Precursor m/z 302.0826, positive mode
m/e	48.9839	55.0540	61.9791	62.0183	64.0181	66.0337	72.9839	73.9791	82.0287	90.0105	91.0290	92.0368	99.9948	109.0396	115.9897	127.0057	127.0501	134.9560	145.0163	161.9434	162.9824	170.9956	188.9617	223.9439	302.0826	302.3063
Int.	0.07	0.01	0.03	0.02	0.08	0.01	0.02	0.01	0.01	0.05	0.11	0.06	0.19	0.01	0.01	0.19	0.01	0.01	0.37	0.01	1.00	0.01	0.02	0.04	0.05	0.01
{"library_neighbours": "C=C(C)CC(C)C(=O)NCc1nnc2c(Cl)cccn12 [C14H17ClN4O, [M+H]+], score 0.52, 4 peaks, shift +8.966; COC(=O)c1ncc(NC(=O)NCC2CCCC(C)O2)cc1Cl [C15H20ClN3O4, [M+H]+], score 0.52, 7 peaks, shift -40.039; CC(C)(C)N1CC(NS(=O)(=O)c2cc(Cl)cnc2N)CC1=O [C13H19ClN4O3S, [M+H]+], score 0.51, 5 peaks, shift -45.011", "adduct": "[M+H]+", "formula": "C13H17Cl2N3O", "fragments": "162.9824 C5H5Cl2N2+; 127.0057 C5H4ClN2+; 92.0368 C5H4N2+; 91.0290 C5H3N2+; 64.0181 C4H2N+", "smiles": "O=C(Nc1cc(Cl)nc(Cl)c1)NC1CCCCCC1", "name": "N-cycloheptyl-N'-(2,6-dichloro-4-pyridinyl)urea", "instrument": "Orbitrap ID-X, MSn scans merged into one pseudo-MS2", "collision_energy": "NCE 20/30/40/60 merged"}
